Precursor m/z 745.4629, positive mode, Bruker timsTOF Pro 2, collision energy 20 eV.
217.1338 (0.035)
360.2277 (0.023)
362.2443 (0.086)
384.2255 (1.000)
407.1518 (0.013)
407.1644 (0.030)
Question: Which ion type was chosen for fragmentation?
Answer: [2M+Na]+
Question: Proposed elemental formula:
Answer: C20H31N3O3
Question: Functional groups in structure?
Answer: methoxy; aniline nitrogen; urea; benzene ring
Question: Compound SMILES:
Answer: CCC1CN(C)c2ccccc2CN1C(=O)NCC1(OC)CCOCC1
Question: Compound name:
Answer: 3-ethyl-N-[(4-methoxyoxan-4-yl)methyl]-1-methyl-2,3,4,5-tetrahydro-1H-1,4-benzodiazepine-4-carboxamide
